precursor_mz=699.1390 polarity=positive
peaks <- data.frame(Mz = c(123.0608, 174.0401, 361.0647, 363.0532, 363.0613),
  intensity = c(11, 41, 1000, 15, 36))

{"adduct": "[2M+Na]+", "formula": "C15H15FN2O4S", "smiles": "COC(=O)c1ccnc(NS(=O)(=O)Cc2ccc(C)c(F)c2)c1", "instrument": "Bruker timsTOF Pro 2", "collision_energy": "20/40/60 eV combined", "ccs": "247.1"}
